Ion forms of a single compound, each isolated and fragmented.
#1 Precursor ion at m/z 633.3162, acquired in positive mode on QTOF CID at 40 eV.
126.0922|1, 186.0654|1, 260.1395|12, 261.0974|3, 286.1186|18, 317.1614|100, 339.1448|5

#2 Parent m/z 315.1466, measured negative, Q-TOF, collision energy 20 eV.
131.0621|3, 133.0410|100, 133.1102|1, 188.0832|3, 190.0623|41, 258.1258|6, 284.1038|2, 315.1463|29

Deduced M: 316.1545 from 633.3162 as [2M+H]+; 316.1539 from 315.1466 as [M-H]-.
FORMULA: C16H20N4O3
FRAGMENTS: from the [2M+H]+ precursor, 317.1614 C16H21N4O3+; 286.1186 C15H16N3O3+; 260.1395 C14H18N3O2+
SMILES: CCC(C)c1cc(C(=O)Nc2cccc(NC(=O)NC)c2)on1
NAME: 3-(butan-2-yl)-N-{3-[(methylcarbamoyl)amino]phenyl}-1,2-oxazole-5-carboxamide
